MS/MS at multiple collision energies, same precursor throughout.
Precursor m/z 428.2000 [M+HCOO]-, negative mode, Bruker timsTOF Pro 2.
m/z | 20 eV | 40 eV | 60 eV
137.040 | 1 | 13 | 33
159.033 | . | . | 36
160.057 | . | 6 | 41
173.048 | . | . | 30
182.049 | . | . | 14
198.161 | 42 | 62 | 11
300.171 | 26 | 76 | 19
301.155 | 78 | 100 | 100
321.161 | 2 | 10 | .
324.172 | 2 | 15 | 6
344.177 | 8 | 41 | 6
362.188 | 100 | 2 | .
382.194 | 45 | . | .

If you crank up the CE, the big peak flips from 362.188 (C19H25FN3O3-) to 301.155 (C17H21N2O3-).
Q: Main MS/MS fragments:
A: 382.194 C19H26F2N3O3-; 362.188 C19H25FN3O3-; 344.177 C19H23FN3O2-; 324.172 C19H22N3O2-; 301.155 C17H21N2O3-; 300.171 C17H22N3O2-; 198.161 C10H20N3O-; 160.057 C10H7FN-
Q: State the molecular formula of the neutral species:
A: C19H27F2N3O3
Q: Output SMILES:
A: COCC1(CNC(=O)CC(NC(C)=O)c2c(F)cccc2F)CCNCC1
